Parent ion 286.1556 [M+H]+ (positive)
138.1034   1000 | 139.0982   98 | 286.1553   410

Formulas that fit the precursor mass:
C9H19N9S (-0.3 ppm), C16H19N3O2 (+2.1 ppm), C11H19F4N3O (+6.7 ppm), C12H25ClFNO3 (-8.3 ppm); 21 CHNOPSFCl formulas within 10 ppm
What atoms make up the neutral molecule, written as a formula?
C16H19N3O2
Determine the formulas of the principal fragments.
138.1034 C7H12N3+
Elucidated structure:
n1c(CC)cc(NC(=O)Cc2ccc(OC)cc2)nc1C
Library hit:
N-(6-ethyl-2-methylpyrimidin-4-yl)-2-(4-methoxyphenyl)acetamide
Instrument:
Bruker timsTOF Pro 2
Collision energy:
20 eV
Collision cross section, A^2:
174.0
